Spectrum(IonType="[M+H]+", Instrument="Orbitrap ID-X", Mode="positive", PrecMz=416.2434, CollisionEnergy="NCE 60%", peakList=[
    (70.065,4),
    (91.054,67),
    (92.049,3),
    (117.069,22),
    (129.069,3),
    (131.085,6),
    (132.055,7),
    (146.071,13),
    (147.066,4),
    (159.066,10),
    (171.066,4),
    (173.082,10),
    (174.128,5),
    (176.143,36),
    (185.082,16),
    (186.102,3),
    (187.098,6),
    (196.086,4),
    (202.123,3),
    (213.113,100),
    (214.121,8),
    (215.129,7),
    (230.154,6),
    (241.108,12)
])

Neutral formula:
C25H29N5O
Inferred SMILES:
O=C(C1CCCN(c2cnc3nccnc3c2)C1)N1CCC(Cc2ccccc2)CC1
Identify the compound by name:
3-(4-BENZYLPIPERIDINE-1-CARBONYL)-1-{PYRIDO[2,3-B]PYRAZIN-7-YL}PIPERIDINE
